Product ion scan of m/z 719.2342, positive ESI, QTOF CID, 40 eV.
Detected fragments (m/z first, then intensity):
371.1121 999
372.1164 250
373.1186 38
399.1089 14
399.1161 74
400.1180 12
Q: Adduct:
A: [2M+Na]+
Q: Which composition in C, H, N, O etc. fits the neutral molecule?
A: C19H16N4O3
